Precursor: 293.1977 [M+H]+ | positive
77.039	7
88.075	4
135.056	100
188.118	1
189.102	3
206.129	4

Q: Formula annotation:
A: C15H24N4O2
Q: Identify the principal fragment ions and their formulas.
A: 206.129 C11H16N3O+; 135.056 C7H7N2O+; 88.075 C4H10NO+
Q: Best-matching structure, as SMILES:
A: C1CN(C(C)(C)CNC(=O)c2cc(C3CC3)[nH]n2)CCO1
Q: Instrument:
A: Bruker timsTOF Pro 2
Q: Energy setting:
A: 40 eV
Q: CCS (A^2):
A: 172.5
